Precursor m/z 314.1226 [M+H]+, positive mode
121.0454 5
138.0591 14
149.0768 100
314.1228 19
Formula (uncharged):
C15H20FNO3S
Q: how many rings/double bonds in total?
6
Write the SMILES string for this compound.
CS(=O)(=O)CCCNC(=O)C1(c2ccc(F)cc2)CCC1
Instrument:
Bruker timsTOF Pro 2
Collision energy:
20 eV
CCS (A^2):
167.7
